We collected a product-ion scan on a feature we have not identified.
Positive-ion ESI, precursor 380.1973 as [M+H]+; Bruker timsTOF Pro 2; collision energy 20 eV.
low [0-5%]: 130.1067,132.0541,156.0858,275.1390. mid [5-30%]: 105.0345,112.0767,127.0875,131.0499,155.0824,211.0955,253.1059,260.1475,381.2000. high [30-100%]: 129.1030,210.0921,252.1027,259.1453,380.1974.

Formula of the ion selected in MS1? C22H26N3O3+. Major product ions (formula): 259.1453 C15H19N2O2+, 252.1027 C16H14NO2+, 210.0921 C14H12NO+, 155.0824 C7H11N2O2+, 131.0499 C9H7O+, 129.1030 C6H13N2O+, 112.0767 C6H10NO+, 105.0345 C7H5O+. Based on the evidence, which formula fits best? C22H25N3O3. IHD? 12. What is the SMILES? NC(=O)C1CCN(C(=O)CC(NC(=O)c2ccccc2)c2ccccc2)CC1.
